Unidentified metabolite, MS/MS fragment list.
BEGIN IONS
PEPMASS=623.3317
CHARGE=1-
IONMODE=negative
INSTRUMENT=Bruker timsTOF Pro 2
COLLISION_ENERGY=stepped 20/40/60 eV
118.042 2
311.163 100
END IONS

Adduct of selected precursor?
[2M-H]-
MolecularFormula:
C16H20N6O
Putative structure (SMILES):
Cn1nc(CC(C)(C)C)cc1NC(=O)c1ccc2[nH]nnc2c1
Common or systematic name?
N-[3-(2,2-dimethylpropyl)-1-methyl-1H-pyrazol-5-yl]-1H-1,2,3-benzotriazole-5-carboxamide
